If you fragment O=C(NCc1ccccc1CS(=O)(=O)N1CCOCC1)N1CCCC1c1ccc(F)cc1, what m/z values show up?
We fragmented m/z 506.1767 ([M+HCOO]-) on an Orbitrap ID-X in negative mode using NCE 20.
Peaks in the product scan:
|m/e|abundance|assignment|
|---|---|---|
|44.998|999||
|63.962|237|O2S-|
|64.970|22|HO2S-|
|150.022|647|C4H8NO3S-|
|309.142|21|C19H18FN2O-|
|460.171|400|C23H27FN3O4S-|
